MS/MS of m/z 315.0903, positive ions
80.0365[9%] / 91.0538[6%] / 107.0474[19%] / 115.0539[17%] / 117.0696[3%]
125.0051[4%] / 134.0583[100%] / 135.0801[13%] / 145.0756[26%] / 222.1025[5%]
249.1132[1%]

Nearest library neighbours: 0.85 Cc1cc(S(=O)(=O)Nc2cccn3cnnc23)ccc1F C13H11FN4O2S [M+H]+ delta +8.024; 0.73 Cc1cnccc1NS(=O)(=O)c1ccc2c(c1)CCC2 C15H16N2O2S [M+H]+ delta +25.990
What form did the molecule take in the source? [M+H]+
Possible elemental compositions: C9H17Cl2FN6O (+1.7 ppm), C10H14F4N4OS (+1.8 ppm), C15H14N4O2S (-2.3 ppm), C8H16F5N2O3P (+3.7 ppm), C10H17F2N2O5P (-4.1 ppm); 30 CHNOPSFCl formulas within 5 ppm
So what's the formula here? C15H14N4O2S
Compound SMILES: c12ccc(S(=O)(=O)Nc3cccn4cnnc34)cc1CCC2
Name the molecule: N-{[1,2,4]TRIAZOLO[4,3-A]PYRIDIN-8-YL}-2,3-DIHYDRO-1H-INDENE-5-SULFONAMIDE
Instrument: Orbitrap ID-X
Which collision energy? 60% (normalized)
